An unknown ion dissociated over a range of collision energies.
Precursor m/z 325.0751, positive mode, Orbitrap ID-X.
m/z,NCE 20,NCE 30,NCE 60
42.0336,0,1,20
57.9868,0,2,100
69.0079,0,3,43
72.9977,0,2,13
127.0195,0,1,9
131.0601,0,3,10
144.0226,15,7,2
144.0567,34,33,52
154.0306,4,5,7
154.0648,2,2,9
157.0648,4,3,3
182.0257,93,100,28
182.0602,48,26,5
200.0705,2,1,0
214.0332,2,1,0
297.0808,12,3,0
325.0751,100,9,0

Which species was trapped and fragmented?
[M+H]+
Top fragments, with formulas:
297.0808 C15H13N4OS+; 182.0257 C6H6N4OS+
Give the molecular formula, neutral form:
C16H12N4O2S
SMILES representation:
c1cc2ccccc2cc1OCc1nn2c(=O)c(C)nnc2s1
